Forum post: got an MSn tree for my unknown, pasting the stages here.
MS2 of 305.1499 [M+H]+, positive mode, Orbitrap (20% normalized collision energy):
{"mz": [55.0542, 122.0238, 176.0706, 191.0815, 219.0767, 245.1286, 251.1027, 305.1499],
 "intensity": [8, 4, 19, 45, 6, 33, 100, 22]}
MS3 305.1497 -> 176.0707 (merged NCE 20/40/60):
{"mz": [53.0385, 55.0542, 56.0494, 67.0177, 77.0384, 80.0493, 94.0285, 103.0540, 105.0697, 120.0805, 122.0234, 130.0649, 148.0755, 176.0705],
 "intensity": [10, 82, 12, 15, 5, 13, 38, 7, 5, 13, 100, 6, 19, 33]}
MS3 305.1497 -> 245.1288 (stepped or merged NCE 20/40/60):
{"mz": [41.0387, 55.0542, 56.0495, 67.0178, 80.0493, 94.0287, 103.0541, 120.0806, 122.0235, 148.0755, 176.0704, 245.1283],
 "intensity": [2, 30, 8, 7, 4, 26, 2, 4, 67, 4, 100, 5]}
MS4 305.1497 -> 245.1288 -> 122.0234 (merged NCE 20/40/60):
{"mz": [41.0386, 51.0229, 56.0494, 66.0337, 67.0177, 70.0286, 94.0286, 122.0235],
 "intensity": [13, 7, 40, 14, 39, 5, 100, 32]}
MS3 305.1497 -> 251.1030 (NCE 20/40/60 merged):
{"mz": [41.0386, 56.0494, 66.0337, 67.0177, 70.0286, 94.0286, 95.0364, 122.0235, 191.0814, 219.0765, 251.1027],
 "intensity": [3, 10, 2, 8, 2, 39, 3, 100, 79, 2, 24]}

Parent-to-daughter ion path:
C16H21N2O4+ -(C6H11NO2)-> C10H10NO2+
C16H21N2O4+ -(C2H4O2)-> C14H17N2O2+ -(C8H13N)-> C6H4NO2+
C16H21N2O4+ -(C4H6)-> C12H15N2O4+
- Give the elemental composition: C16H20N2O4
- Any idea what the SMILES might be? COC(=O)C1CCCN1C(=O)c1ccnc(OCC2CC2)c1
